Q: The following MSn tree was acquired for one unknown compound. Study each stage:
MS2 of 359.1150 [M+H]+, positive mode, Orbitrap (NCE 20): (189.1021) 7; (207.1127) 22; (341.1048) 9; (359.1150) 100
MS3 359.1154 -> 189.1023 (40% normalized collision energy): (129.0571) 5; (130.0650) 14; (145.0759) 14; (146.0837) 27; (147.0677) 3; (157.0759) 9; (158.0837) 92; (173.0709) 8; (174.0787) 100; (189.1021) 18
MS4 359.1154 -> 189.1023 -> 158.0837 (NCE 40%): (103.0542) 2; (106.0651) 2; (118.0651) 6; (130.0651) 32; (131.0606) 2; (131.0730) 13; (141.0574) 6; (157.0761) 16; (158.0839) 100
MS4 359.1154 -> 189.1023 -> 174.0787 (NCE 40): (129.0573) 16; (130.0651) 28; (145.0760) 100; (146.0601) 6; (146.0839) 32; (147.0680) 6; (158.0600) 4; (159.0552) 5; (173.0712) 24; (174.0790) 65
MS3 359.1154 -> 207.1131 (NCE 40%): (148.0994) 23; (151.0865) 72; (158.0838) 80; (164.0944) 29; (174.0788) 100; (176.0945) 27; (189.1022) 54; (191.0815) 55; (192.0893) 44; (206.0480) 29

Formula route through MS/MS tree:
C19H20ClN2O3+ -(C8H7ClO2)-> C11H13N2O+ -(CH3O)-> C10H10N2+
C19H20ClN2O3+ -(C8H7ClO2)-> C11H13N2O+ -(CH3)-> C10H10N2O+
C19H20ClN2O3+ -(C8H5ClO)-> C11H15N2O2+
{"formula": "C19H19ClN2O3", "name": "2-(4-chlorophenyl)-N-[4-methoxy-3-(2-oxopyrrolidin-1-yl)phenyl]acetamide", "smiles": "COc1ccc(NC(=O)Cc2ccc(Cl)cc2)cc1N1CCCC1=O"}
